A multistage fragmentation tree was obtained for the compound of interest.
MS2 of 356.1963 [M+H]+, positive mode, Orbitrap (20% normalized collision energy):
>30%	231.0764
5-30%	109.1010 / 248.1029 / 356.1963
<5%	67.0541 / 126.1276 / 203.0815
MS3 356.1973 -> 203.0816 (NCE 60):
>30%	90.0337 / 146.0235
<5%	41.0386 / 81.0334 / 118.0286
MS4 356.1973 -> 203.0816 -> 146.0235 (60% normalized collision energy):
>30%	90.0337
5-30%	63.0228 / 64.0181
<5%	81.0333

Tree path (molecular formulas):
C20H26N3O3+ -(C9H15NO)-> C11H11N2O2+ -(C3H7N)-> C8H4NO2+
Which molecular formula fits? C20H25N3O3. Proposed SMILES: O=C(CCCn1c(=O)[nH]c2ccccc2c1=O)NCCC1=CCCCC1.
